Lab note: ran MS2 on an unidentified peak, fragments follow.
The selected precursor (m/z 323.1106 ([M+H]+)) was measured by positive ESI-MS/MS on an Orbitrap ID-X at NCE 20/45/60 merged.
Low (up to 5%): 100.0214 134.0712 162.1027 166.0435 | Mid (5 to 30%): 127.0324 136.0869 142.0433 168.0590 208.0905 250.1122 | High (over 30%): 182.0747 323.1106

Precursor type [M+H]+; M(neutral) = 323.1106 - 1.0073 = 322.1033 Da.
Exam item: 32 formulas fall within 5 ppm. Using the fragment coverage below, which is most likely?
C13H18N6S2 -0.4 ppm, 100%
C12H20ClFN4OS +0.9 ppm, 100%
C10H16F2N6O2S +3.0 ppm, 92%
C15H19ClN4S +4.4 ppm, 92%
Equal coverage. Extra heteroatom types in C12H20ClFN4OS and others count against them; C13H18N6S2 stands (-0.4 ppm, RDBE 8).
Sub-formulas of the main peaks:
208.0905 C10H14N3S+, loss of C3H5N3S
182.0747 C8H12N3S+, loss of C5H7N3S
168.0590 C7H10N3S+, loss of C6H9N3S
162.1027 C9H12N3+, loss of C4H7N3S2
142.0433 C5H8N3S+, loss of C8H11N3S
136.0869 C7H10N3+, loss of C6H9N3S2
134.0712 C7H8N3+, loss of C6H11N3S2
127.0324 C5H7N2S+, loss of C8H12N4S
The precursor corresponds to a C13H18N6S2 species with structure n1c(C)cc(N2CCN(c3nc(C)ns3)CC2)nc1SC.
Isomers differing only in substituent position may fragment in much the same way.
